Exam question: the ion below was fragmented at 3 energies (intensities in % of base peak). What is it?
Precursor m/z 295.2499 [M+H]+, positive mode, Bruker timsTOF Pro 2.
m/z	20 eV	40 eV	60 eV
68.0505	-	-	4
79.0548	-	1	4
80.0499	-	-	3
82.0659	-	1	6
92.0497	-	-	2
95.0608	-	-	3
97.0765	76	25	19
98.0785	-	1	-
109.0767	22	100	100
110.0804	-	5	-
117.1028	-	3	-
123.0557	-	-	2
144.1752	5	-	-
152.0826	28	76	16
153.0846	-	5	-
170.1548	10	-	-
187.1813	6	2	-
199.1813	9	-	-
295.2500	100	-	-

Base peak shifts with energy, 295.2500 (C16H31N4O+) first, then 109.0767 (C6H9N2+) at the top of the ramp.
Can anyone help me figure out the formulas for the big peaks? 170.1548 C10H20NO+, 152.0826 C7H10N3O+, 109.0767 C6H9N2+, 97.0765 C5H9N2+
Provide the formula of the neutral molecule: C16H30N4O
Which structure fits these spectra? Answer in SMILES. Cc1n[nH]c(C)c1CNC(=O)N(CC(C)C)CC(C)(C)C
